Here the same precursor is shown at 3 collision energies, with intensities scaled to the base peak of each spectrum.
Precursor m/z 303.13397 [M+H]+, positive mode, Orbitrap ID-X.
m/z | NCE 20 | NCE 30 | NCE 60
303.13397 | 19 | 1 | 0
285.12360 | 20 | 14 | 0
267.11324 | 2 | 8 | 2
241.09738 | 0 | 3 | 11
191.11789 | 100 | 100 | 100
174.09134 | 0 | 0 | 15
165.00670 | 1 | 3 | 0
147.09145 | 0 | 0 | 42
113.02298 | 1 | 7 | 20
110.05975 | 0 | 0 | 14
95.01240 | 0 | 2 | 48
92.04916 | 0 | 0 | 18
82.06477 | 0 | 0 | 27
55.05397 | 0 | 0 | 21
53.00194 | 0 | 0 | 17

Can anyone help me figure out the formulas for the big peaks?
285.12360 C16H17N2O3+; 241.09738 C14H13N2O2+; 191.11789 C11H15N2O+; 174.09134 C11H12NO+; 147.09145 C9H11N2+; 113.02298 C5H5O3+; 95.01240 C5H3O2+; 92.04916 C6H6N+
Top-ranked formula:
C16H18N2O4
Putative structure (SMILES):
O=C1CCCCN1c1cccc(NC(=O)C2(C(=O)O)CC2)c1
